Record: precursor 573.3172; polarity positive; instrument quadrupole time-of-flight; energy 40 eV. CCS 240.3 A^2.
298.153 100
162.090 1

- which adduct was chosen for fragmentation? [2M+Na]+
- What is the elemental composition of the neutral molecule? C15H21N3O2
- Substructures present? amide
- Assigned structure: CC(=O)NC1(c2noc(C3CC=CC3)n2)CCCCC1
